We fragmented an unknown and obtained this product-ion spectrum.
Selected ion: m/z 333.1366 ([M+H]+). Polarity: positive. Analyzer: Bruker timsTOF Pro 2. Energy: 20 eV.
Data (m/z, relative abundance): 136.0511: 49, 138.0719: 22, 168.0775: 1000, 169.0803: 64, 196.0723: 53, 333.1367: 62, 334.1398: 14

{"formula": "C16H17FN4O3", "smiles": "n1(CCOC)ccc(NC(=O)C(=O)N2CCc3cccc(F)c32)n1"}
